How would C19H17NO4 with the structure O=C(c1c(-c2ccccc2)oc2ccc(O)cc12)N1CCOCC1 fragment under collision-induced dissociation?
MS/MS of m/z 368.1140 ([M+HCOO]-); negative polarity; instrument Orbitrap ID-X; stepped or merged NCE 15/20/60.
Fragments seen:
strong (>30%): 44.998 209.060 322.108
weak (<5%): 101.039 208.052 330.074
